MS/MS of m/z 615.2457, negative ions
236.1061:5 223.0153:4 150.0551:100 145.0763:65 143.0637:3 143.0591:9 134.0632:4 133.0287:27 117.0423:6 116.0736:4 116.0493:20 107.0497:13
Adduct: [2M-H]-
Formula: C17H16N4O2
Fragments: 143.0637 C9H7N2-; 134.0632 C8H8NO-
Smiles: O=C(Cc1ccccc1O)NCc1cn(-c2ccccc2)nn1
Instrument: Bruker timsTOF Pro 2
Collision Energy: 60 eV
Ccs: 230.1
